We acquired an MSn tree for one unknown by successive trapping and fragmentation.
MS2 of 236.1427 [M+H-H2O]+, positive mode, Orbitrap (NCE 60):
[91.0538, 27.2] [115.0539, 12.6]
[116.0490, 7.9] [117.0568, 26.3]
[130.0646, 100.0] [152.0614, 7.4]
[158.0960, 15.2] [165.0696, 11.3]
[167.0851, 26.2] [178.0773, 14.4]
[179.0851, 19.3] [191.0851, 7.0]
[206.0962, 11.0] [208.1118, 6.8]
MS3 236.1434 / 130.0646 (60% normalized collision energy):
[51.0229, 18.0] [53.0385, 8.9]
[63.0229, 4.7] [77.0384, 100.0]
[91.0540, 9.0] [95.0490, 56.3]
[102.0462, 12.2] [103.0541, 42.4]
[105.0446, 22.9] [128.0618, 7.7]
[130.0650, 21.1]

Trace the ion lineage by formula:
C17H18N+, minus C8H10 gives C9H8N+
Q: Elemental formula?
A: C17H19NO
Q: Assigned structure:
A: OC(c1ccccc1)(c1ccccc1)C1CCCN1
